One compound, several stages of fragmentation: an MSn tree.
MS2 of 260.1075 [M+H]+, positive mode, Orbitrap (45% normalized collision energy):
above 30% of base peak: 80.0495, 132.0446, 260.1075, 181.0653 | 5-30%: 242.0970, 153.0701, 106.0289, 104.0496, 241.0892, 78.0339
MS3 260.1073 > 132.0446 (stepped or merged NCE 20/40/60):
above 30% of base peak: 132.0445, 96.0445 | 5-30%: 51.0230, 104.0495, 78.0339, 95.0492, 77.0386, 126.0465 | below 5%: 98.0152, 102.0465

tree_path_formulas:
C18H14NO+ -(C10H8)-> C8H6NO+
Formula: C18H13NO
Smiles: O=C(C=Cc1ccc2ccccc2c1)c1cccnc1
